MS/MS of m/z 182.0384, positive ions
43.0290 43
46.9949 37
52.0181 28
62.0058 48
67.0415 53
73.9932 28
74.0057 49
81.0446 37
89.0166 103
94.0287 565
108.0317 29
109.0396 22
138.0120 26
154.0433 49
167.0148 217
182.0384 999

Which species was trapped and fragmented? [M+H]+. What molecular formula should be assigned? C7H7N3OS. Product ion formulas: 167.0148 C6H5N3OS+; 154.0433 C6H8N3S+; 46.9949 CH3S+. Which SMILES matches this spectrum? CSc1n[nH]c(-c2ccco2)n1. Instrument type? Orbitrap ID-X, MSn scans merged into one pseudo-MS2. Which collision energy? stepped or merged NCE 20/40/45/60.
